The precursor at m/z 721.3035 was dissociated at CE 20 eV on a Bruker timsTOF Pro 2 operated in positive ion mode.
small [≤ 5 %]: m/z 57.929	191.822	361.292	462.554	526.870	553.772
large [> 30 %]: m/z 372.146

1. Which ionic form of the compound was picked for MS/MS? [2M+Na]+
2. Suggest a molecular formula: C18H24ClN3O2
